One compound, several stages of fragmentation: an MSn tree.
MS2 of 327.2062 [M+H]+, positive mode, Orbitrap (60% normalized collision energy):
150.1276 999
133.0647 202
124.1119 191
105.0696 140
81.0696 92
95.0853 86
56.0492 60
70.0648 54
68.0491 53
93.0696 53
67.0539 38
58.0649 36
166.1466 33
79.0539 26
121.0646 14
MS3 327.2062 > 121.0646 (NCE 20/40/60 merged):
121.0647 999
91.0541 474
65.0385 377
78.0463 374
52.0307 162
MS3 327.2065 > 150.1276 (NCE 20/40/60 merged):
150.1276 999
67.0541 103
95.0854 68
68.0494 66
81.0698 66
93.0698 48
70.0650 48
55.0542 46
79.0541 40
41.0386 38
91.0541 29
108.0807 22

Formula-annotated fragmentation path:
C20H27N2O2+ -(C12H18N2O)-> C8H9O+
C20H27N2O2+ -(C10H11NO2)-> C10H16N+
1. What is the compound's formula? C20H26N2O2
2. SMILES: C1CCC2CN(C3CN(C(=O)C4CCc5ccccc5O4)C3)CC12
